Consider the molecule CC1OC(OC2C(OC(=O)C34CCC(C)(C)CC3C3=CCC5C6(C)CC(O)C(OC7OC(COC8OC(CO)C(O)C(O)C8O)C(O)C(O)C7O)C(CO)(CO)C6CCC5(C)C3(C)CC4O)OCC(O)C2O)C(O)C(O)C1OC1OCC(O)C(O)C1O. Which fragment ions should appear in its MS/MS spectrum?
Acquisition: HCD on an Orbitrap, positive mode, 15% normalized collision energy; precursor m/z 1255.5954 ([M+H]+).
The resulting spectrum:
111.0444	13
243.0871	12	C11H15O6+
273.0981	13	C12H17O7+
279.1096	40	C11H19O8+
295.1045	19	C11H19O9+
309.1206	25	C12H21O9+
467.3146	12
485.3288	59
503.3401	68
521.3502	100
653.3918	22
667.4081	45
683.4029	11
799.4503	12	C41H67O15+
